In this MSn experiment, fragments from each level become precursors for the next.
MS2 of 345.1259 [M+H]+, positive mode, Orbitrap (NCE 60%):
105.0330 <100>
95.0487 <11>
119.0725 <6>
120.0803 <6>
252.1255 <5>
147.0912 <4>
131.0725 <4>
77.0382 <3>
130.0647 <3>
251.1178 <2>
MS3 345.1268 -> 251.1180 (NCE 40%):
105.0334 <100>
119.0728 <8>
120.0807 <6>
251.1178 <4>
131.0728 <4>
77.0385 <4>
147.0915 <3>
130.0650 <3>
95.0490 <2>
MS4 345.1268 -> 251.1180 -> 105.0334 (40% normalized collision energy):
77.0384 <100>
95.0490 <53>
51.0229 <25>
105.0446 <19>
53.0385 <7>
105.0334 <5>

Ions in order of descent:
C18H21N2O3S+ -(C2H6O2S)-> C16H15N2O+ -(C9H10N2)-> C7H5O+
What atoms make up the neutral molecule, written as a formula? C18H20N2O3S
Give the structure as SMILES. CCS(=O)(=O)Nc1ccc2c(c1)CN(C(=O)c1ccccc1)CC2
